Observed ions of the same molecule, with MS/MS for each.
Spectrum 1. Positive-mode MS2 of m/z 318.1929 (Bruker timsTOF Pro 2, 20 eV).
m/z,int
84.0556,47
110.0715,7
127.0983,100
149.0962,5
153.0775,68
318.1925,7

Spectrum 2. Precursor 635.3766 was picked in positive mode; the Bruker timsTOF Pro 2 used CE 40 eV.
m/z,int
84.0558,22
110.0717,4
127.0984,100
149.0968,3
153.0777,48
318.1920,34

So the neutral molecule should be 317.1856 from 318.1929 as [M+H]+, 317.1847 from 635.3766 as [2M+H]+.
Give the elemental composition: C16H23N5O2
Major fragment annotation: from the [M+H]+ precursor, 153.0775 C6H9N4O+; 149.0962 C10H13O+; 127.0983 C5H11N4+; 110.0715 C5H8N3+; 84.0556 C3H6N3+
Annotated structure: c1c(CNC(=O)NC(C)c2nncn2C)cccc1OCCC
